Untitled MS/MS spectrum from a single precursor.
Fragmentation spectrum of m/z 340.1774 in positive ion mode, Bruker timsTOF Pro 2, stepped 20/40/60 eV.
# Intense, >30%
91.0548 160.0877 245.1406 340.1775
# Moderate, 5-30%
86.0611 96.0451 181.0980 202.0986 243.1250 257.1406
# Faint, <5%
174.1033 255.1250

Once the [M+H]+ adduct is accounted for, M = 340.1774 - 1.0073 = 339.1701 Da.
Within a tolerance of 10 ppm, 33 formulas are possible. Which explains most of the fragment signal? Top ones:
C15H22FN5O3 -1.6 ppm, 100%
C18H21N5O2 +1.8 ppm, 100%
C16H26N3O3P -3.1 ppm, 100%
C17H26ClN3O2 -3.6 ppm, 100%
Tie-break: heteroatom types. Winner C18H21N5O2 (+1.8 ppm, RDBE 11); runner-up C15H22FN5O3 needs more element kinds.
Interpreting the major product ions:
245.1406 C13H17N4O+, loss of C5H5NO
243.1250 C13H15N4O+, loss of C5H7NO
202.0986 C11H12N3O+, loss of C7H10N2O
160.0877 C9H10N3+, loss of C9H12N2O2
96.0451 C5H6NO+, loss of C13H16N4O
91.0548 C7H7+, loss of C11H15N5O2; benzyl/tropylium
86.0611 C4H8NO+, loss of C14H14N4O
Q: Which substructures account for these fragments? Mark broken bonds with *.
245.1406 *N1CCOCC1c1ncn(Cc2ccccc2)n1
243.1250 *N1CCOCC1c1ncn(Cc2ccccc2)n1
202.0986 *OCC(*)c1ncn(Cc2ccccc2)n1
160.0877 *c1ncn(Cc2ccccc2)n1
In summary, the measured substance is Cc1oncc1CN1CCOCC1c1ncn(Cc2ccccc2)n1, of composition C18H21N5O2.
